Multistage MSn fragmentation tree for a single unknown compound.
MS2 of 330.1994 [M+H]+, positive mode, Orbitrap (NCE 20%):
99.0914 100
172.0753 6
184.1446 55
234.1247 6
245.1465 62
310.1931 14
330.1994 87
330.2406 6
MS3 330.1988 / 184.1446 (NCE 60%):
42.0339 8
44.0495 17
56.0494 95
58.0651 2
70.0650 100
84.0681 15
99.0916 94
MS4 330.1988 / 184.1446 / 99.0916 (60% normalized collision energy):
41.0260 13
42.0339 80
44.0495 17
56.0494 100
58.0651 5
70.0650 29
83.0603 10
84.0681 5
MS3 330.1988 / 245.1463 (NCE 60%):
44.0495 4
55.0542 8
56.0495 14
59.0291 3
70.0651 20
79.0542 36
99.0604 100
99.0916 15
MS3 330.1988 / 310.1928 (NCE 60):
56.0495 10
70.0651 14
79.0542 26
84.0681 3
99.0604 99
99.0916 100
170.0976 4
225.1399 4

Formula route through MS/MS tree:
C16H26F2N3O2+, minus C7H8F2O gives C9H18N3O+, minus C4H7NO gives C5H11N2+
C16H26F2N3O2+, minus C4H7NO gives C12H19F2N2O+
C16H26F2N3O2+, minus FH gives C16H25FN3O2+
Formula	C16H25F2N3O2
Smiles	N1(CC(=O)NC2CC2)CCN(C(=O)C2CCCC(F)(F)C2)CC1
